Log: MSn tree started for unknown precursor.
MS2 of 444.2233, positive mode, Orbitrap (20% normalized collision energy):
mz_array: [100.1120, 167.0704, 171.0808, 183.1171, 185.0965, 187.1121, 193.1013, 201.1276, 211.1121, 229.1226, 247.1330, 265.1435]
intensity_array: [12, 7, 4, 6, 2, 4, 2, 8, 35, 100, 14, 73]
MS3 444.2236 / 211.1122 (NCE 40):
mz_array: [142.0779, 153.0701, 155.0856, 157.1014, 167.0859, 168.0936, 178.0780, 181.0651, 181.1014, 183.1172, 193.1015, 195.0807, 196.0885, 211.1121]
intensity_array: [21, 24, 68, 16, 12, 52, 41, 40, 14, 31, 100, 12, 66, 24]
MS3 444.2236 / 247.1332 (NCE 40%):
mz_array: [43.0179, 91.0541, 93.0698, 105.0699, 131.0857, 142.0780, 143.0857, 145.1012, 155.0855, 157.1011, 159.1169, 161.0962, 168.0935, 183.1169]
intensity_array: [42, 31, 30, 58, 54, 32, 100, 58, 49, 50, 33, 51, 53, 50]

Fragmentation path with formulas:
C21H34NO9+, minus C6H19NO8 gives C15H15O+
C21H34NO9+, minus C6H15NO6 gives C15H19O3+
Adduct	[M+NH4]+
Formula	C21H30O9
Class	Prenol lipids / Terpene lactones
Smiles	C=C1C(=O)OC2C1CCC(C)(O)C1CC(OC3OC(CO)C(O)C(O)C3O)C(=C)C21
